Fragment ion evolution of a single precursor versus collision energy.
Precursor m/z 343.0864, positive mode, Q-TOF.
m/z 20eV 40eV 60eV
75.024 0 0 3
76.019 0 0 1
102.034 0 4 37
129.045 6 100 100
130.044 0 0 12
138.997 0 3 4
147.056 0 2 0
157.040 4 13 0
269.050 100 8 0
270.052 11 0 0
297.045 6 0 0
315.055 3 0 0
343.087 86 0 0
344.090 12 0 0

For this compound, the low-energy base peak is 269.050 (C13H9N4OS+) and the high-energy base peak is 129.045 (C8H5N2+).
Adduct: [M+H]+
Formula: C16H14N4O3S
Smiles: CCOC(=O)Cc1csc(NC(=O)c2cnc3ccccc3n2)n1
